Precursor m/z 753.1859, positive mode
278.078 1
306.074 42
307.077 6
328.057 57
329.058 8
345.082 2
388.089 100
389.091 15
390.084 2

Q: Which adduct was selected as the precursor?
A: [2M+Na]+
Q: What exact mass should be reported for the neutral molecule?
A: 365.0980
Q: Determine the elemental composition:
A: C15H19N5O2S2
Q: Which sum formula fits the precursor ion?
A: C30H38N10NaO4S4+
Q: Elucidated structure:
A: n1c(SC(C)C(=O)NC(N)=O)nc2sc3c(c2c1N)CCCCC3
Q: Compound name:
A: [2-({3-amino-8-thia-4,6-diazatricyclo[7.5.0.0,2,7]tetradeca-1(9),2,4,6-tetraen-5-yl}sulfanyl)propanoyl]urea
Q: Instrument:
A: Bruker timsTOF Pro 2
Q: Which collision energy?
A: 20/40/60 eV combined
Q: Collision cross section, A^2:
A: 280.2
